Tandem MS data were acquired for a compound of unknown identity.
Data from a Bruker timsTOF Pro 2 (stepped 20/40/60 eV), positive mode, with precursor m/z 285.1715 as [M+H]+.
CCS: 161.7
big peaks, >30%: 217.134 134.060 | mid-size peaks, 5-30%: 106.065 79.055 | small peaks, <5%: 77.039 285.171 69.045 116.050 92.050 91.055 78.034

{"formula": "C16H20N4O", "smiles": "NC(=O)c1cccc(CN2CCCCC2c2ncc[nH]2)c1"}
